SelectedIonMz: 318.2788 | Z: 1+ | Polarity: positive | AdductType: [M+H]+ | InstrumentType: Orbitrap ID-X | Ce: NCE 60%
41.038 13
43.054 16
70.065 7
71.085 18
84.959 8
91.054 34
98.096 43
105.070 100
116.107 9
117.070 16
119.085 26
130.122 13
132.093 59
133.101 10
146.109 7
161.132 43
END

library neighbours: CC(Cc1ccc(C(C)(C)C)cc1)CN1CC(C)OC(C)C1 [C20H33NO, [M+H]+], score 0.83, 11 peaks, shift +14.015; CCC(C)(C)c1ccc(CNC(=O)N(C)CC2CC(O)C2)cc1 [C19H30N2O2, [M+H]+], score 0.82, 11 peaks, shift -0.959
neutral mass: 317.2719
formula: C21H35NO
fragments: 161.132 C12H17+, 132.093 C10H12+, 119.085 C9H11+, 117.070 C9H9+, 98.096 C6H12N+, 91.054 C7H7+, 71.085 C5H11+, 43.054 C3H7+
class: Phenylpropanes
smiles: CCC(C)(C)c1ccc(CC(C)CN2CC(C)OC(C)C2)cc1
name: Amorolfine
